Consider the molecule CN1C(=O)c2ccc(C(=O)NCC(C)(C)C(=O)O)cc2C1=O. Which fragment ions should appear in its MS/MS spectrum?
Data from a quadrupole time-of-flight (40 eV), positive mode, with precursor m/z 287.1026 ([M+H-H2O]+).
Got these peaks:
#质荷比	相对强度	归属
188.0350	999	C10H6NO3+
160.0396	419	C9H6NO2+
103.0183	630	C7H3O+
75.0227	37	C6H3+
